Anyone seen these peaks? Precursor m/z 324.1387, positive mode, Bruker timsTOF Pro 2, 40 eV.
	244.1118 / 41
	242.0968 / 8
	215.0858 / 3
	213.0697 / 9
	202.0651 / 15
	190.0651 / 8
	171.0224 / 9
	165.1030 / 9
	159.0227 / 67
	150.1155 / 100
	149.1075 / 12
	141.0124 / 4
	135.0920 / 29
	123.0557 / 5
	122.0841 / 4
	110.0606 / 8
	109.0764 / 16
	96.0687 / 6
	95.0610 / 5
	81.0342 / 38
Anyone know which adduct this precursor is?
[M+H]+
Neutral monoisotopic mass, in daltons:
323.1304
Formulas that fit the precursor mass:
C13H26NO4PS (-1.8 ppm), C15H21N3O3S (+3.3 ppm), C16H14FN7 (+6.0 ppm), C10H19F2N7OS (-7.9 ppm); 41 CHNOPSFCl formulas within 10 ppm
Q: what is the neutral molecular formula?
C15H21N3O3S
Assign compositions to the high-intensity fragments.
244.1118 C10H18N3O2S+; 150.1155 C9H14N2+; 81.0342 C5H5O+
What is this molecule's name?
1-(but-3-en-1-yl)-N-[(furan-2-yl)methyl]-N,3,5-trimethyl-1H-pyrazole-4-sulfonamide
SMILES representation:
C=CCCn1nc(C)c(S(=O)(=O)N(C)Cc2ccco2)c1C
